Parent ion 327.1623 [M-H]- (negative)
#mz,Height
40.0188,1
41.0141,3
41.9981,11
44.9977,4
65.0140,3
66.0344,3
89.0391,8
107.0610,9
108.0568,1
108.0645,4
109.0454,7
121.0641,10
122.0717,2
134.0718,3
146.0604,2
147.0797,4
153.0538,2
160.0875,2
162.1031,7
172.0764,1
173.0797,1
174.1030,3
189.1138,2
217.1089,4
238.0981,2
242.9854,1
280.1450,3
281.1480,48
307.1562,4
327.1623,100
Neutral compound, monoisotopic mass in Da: 328.1699. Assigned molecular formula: C18H21FN4O. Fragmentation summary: 121.0641 C6H7N3-, 107.0610 C6H7N2-, 41.9981 CNO-. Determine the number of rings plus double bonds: 10. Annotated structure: Cc1cccc(C(=O)N2CCCC(c3n[nH]c(C4CC4)n3)C2)c1F. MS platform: Orbitrap ID-X. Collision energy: stepped or merged NCE 20/45/60.
